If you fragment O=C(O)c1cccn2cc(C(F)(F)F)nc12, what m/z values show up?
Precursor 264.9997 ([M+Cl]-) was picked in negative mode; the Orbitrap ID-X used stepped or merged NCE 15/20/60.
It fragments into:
m/z = 91.0297 185.0328 229.0227
I(rel) = 100 40 16
assignment = - [C8H4F3N2-] [C9H4F3N2O2-]
